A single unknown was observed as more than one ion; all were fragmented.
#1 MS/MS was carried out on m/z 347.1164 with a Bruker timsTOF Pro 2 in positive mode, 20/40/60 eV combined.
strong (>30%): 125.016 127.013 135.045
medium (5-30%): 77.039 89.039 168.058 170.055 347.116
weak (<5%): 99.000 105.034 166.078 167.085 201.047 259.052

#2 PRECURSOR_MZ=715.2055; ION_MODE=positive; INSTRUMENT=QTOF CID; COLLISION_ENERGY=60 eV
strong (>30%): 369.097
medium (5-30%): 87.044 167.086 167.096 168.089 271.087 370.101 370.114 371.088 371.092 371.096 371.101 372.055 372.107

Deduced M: 346.1091 from 347.1164 as [M+H]+, 346.1081 from 715.2055 as [2M+Na]+.
1. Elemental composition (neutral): C18H19ClN2O3
2. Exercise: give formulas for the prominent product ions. from the [2M+Na]+ precursor, 369.097 C18H19ClN2NaO3+
3. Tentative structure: CN(CC(=O)NCc1ccc2c(c1)OCO2)Cc1ccc(Cl)cc1
4. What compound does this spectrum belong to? N-[(1,3-dioxaindan-5-yl)methyl]-2-{[(4-chlorophenyl)methyl](methyl)amino}acetamide
